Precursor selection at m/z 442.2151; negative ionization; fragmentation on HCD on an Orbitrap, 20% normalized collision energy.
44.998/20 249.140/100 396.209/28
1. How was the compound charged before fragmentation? [M+HCOO]-
2. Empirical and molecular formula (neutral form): C23H28FN3O2
3. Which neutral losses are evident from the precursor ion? CH2O2 (formic acid from the adduct) to 396.209
4. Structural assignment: CC1(C(=O)NCc2ccc(F)cc2)CCCN(C(=O)NCCc2ccccc2)C1
5. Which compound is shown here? N3-[(4-FLUOROPHENYL)METHYL]-3-METHYL-N1-(2-PHENYLETHYL)PIPERIDINE-1,3-DICARBOXAMIDE
